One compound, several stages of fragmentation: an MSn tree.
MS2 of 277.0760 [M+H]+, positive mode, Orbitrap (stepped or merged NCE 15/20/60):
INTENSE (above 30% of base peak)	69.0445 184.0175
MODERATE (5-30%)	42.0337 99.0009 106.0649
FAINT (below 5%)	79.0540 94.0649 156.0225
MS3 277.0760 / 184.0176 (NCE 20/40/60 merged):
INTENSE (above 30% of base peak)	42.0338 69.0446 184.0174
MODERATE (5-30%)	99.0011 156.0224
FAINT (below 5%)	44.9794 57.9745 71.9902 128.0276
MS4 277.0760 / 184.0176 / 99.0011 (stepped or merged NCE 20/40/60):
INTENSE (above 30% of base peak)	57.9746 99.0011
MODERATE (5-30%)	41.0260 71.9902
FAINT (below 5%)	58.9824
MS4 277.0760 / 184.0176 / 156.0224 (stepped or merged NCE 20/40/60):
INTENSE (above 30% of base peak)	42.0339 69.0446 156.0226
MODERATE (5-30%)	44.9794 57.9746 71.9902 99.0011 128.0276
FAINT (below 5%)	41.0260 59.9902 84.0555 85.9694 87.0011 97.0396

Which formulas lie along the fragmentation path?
C12H13N4O2S+, minus C6H7N gives C6H6N3O2S+, minus CO gives C5H6N3OS+
Molecular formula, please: C12H12N4O2S. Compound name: 2-[(5-hydroxy-6-methyl-1,2,4-triazin-3-yl)sulfanyl]-N-phenylacetamide. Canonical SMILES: C(Sc1nc(=O)c(C)n[nH]1)C(=O)Nc1ccccc1.
